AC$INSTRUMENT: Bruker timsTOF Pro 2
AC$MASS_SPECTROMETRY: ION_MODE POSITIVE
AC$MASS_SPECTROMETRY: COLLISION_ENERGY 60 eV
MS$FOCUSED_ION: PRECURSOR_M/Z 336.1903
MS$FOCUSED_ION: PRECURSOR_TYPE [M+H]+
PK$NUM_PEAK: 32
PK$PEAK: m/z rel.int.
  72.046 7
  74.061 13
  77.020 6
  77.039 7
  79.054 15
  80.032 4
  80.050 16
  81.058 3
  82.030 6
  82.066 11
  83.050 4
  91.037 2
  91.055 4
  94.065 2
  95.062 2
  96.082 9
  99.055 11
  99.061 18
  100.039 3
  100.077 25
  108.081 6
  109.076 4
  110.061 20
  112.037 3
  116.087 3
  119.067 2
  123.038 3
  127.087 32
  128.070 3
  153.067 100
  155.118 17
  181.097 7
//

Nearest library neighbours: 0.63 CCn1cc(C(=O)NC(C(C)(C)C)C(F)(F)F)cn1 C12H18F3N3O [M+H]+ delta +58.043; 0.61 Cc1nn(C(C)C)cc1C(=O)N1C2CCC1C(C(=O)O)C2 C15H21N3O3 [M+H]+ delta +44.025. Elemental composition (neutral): C15H24F3N3O2. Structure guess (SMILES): CCC(C)C(NC(=O)N1CC(NC(=O)C2CCC2)C1)C(F)(F)F.
